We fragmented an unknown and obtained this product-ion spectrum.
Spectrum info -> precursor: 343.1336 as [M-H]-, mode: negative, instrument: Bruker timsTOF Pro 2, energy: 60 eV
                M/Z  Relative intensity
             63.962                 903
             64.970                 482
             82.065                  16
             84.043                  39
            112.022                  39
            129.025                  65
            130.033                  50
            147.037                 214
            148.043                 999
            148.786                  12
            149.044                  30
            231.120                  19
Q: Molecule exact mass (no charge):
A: 344.1406
Q: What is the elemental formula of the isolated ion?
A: C15H23N2O5S-
Q: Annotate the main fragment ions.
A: 148.043 C5H10NO2S-; 64.970 HO2S-; 63.962 O2S-
Q: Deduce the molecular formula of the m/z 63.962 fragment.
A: O2S-
Q: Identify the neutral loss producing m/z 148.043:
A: C10H13NO3
Q: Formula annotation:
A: C15H24N2O5S
Q: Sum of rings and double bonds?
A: 5
Q: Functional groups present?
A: carboxylic acid, amide, sulfonamide, piperidine
Q: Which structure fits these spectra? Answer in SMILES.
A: C1(C(=O)O)(C(=O)N2CCCC(S(=O)(=O)NC3CCCC3)C2)CC1
